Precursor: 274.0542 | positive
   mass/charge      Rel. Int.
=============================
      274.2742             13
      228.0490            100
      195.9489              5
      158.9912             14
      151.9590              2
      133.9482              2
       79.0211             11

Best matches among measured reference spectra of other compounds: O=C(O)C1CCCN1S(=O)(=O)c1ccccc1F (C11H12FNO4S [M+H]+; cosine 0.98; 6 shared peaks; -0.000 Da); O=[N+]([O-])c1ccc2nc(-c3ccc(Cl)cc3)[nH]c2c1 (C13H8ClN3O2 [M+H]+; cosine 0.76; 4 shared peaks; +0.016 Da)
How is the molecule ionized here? [M+H]+
Formula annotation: C11H12FNO4S
Which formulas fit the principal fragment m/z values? 228.0490 C10H11FNO2S+, 158.9912 C6H4FO2S+
Which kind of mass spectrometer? Orbitrap ID-X
Energy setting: NCE 20%
